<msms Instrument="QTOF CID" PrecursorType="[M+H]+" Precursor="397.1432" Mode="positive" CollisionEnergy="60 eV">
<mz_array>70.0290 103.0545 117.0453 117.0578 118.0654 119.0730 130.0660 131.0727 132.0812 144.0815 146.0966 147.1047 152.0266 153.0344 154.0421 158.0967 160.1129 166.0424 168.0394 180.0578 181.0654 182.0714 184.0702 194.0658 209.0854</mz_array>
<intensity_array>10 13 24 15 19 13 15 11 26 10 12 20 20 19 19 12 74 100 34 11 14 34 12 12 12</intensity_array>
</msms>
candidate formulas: C21H21ClN4O2 (+1.6 ppm), C19H26ClN2O3P (-2.6 ppm), C11H24F3N4O6P (-6.6 ppm), C14H20N8O4S (+7.8 ppm); 161 CHNOPSFCl formulas within 10 ppm
formula: C21H21ClN4O2
precursor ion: C21H22ClN4O2+
smiles: Clc1cc(N2CCN(C(=O)C(=O)Nc3ccc(C#N)cc3)CC2)ccc1CC
